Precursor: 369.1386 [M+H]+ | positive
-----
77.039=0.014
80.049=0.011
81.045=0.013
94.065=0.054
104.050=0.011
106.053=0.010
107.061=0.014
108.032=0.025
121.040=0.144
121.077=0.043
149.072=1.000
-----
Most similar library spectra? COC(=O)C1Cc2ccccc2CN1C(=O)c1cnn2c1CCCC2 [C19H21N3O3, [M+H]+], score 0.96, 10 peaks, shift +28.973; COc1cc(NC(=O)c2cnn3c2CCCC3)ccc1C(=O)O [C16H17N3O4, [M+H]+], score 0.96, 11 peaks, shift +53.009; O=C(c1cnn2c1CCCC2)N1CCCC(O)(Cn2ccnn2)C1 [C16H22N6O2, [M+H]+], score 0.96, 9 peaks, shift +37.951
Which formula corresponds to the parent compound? C19H20N4O2S
Determine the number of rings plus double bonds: 12
Give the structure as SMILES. COc1ccc(-c2nc(NC(=O)c3cnn4c3CCCC4)sc2C)cc1
Which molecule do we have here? N-[4-(4-methoxyphenyl)-5-methyl-1,3-thiazol-2-yl]-4H,5H,6H,7H-pyrazolo[1,5-a]pyridine-3-carboxamide
Which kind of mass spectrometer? Bruker timsTOF Pro 2
Energy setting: 60 eV
Collision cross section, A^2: 195.9
